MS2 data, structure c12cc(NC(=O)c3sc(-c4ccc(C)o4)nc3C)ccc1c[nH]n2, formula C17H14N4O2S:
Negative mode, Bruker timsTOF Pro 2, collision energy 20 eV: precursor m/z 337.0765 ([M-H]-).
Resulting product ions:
70.996 55
158.036 999 C8H4N3O-
178.033 257 C9H8NOS-
337.077 323 C17H13N4O2S-
Collision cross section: 187.1
